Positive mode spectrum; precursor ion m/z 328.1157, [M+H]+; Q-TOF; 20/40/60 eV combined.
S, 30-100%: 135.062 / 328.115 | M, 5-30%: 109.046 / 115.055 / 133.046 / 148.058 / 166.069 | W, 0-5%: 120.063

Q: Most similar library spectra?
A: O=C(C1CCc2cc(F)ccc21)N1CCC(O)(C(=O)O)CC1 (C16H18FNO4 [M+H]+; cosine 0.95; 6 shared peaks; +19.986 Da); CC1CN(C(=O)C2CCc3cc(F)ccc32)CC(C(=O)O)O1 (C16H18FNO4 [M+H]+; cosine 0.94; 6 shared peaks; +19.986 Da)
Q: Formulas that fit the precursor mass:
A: C8H18ClF4N5O2 (-0.3 ppm), C16H16F3NO3 (+0.6 ppm), C12H23FNO4PS (+4.5 ppm), C14H15F6NO (+8.1 ppm); 54 CHNOPSFCl formulas within 10 ppm
Q: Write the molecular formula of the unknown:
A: C16H16F3NO3
Q: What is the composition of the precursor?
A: C16H17F3NO3+
Q: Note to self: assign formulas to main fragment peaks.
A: 166.069 C6H10F2NO2+, 135.062 C6H9F2O+, 115.055 C6H8FO+
Q: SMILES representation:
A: O=C(O)C1CN(C(=O)C2CCc3cc(F)ccc32)CC1C(F)F
